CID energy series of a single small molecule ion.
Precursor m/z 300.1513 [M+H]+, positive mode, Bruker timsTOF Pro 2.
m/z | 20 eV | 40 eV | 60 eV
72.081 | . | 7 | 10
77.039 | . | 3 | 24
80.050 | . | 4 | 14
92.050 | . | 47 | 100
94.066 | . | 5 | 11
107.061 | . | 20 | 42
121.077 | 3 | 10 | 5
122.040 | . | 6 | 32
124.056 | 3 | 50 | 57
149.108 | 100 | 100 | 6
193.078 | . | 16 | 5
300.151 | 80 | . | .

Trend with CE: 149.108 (C9H13N2+) dominant early, 92.050 (C6H6N+) dominant late.
Formula	C17H18FN3O
Smiles	c1cccc(CN(C)C2CCN(c3ccccc3F)C2=O)n1
